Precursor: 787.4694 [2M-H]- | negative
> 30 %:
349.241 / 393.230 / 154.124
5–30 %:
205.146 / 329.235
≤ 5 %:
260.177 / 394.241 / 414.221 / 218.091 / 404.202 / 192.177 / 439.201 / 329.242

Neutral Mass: 394.2380
Formula: C20H31FN4O3
Fragments: 349.241 C19H30FN4O-, 329.235 C19H29N4O-, 205.146 C11H17N4-, 154.124 C9H16NO-
Rdbe: 7
Smiles: CN(CC1CC(F)CN1Cc1nccn1C)C(=O)C1(C(=O)O)CCCCCC1
Instrument: Bruker timsTOF Pro 2
Collision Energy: 20/40/60 eV combined
Ccs: 276.7
